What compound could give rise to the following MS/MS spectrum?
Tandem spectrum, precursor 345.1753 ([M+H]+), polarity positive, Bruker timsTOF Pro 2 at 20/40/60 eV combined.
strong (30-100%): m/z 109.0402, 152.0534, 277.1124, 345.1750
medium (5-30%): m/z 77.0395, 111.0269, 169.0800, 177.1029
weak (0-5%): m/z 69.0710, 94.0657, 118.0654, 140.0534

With [M+H]+ as the ion type, we get M = 345.1753 - 1.0073 = 344.1680.
Q: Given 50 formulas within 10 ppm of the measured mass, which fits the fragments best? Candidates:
C18H24N4OS +2.7 ppm, 98%
C10H20N10O4 +3.3 ppm, 91%
C11H21FN10S +7.2 ppm, 79%
Fragments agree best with C18H24N4OS, which has 9 rings plus double bonds and a +2.7 ppm error.
Working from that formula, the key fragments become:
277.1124 C13H17N4OS+, loss of C5H8
177.1029 C10H13N2O+, loss of C8H12N2S
152.0534 C8H10NS+, loss of C10H15N3O
111.0269 C6H7S+, loss of C12H18N4O
109.0402 C5H5N2O+, loss of C13H20N2S
Explained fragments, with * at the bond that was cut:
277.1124 *n1nc(C(=O)N2CCCC2c2csc(C)n2)cc1C
177.1029 *C(=O)c1cc(C)n(C(C)C2CC2)n1
152.0534 *CCCC(*)c1csc(C)n1
109.0402 *C(=O)c1cc(C)n(*)n1
In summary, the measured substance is Cc1nc(C2CCCN2C(=O)c2cc(C)n(C(C)C3CC3)n2)cs1, of composition C18H24N4OS.
